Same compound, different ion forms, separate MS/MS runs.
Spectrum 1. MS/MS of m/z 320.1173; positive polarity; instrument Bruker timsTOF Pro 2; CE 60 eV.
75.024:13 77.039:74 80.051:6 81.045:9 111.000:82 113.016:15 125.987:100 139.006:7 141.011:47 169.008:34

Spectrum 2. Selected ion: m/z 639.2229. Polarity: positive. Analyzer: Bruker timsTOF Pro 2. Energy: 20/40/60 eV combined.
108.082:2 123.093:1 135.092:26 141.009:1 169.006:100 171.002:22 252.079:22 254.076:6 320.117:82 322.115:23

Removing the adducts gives 319.1100 from 320.1173 as [M+H]+, 319.1078 from 639.2229 as [2M+H]+.
{"formula": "C16H18ClN3O2", "fragments": "from the [2M+H]+ precursor, 252.079 C13H15ClNO2+, 169.006 C8H6ClO2+, 135.092 C8H11N2+", "smiles": "COc1cc(C(=O)N2CCCCC2c2cn[nH]c2)ccc1Cl"}
